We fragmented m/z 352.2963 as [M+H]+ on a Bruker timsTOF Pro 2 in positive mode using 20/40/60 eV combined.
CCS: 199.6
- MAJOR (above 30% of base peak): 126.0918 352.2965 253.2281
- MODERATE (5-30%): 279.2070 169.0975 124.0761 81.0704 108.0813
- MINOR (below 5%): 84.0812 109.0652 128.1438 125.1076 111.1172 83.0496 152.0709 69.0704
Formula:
C20H37N3O2
Best-matching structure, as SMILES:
CC(C)CNC(=O)N1CCCC(CC(=O)NC2CCCCCCC2)C1
